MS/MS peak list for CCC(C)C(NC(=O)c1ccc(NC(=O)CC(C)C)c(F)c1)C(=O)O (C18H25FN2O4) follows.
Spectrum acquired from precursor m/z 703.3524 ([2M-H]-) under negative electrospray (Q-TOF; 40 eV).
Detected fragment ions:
strong (>30%): 351.1725 [C18H24FN2O4-] 307.1825 [C17H24FN2O2-]
weak (<5%): 194.0985 [C11H13FNO-]
Collision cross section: 272.8
